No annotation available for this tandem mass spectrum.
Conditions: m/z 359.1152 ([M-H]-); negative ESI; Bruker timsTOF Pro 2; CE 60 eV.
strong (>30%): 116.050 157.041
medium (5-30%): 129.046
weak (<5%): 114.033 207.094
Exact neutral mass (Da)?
360.1222
Major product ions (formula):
157.041 C9H5N2O-, 129.046 C8H5N2-, 116.050 C8H6N-
Fragment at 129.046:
C8H5N2-
Neutral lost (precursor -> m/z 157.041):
C11H10N2O2
Assigned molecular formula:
C20H16N4O3
Note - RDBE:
15
Which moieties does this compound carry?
ester, amide, methoxy, benzene ring, indole, pyrazole
What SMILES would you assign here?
COC(=O)c1cc(C(=O)Nc2ccc3[nH]ccc3c2)n(-c2ccccc2)n1
